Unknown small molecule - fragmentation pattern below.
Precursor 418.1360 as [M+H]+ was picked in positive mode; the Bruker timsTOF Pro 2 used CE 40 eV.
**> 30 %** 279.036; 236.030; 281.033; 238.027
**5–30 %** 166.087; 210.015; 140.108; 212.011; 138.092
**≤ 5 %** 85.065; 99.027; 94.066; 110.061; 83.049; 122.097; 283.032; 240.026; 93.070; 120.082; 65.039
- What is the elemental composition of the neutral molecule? C21H24ClN3O2S
- Structure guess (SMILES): c1(C(C)NC(=O)N(CC#C)CC2CCCO2)sc(-c2ccc(Cl)cc2)nc1C
